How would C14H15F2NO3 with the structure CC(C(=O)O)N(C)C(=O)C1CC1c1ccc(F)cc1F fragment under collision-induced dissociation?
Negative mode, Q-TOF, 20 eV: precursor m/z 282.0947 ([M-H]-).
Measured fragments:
113.021; 20 [C6H3F2-]
133.046; 37 [C9H6F-]
179.031; 21 [C10H5F2O-]
190.068; 49 [C11H9FNO-]
190.103; 99 [C12H13FN-]
218.099; 1000 [C13H13FNO-]
282.095; 614 [C14H14F2NO3-]
